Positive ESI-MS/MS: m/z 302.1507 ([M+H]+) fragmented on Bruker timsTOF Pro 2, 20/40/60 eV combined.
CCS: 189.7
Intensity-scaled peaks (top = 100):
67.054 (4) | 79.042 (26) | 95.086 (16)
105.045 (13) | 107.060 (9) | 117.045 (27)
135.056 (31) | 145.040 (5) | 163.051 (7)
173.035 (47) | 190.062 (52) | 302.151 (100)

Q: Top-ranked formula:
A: C16H19N3O3
Q: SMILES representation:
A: O=C(NC1CCC(CO)CC1)c1coc(-c2cccnc2)n1
